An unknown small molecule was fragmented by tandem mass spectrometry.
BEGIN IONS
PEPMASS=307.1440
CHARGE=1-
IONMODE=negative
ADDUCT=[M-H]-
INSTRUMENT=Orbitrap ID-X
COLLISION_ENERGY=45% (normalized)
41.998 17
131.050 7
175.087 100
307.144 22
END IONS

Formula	C19H20N2O2
Smiles	O=C(CCc1ccccc1)Nc1cccc(N2CCCC2=O)c1
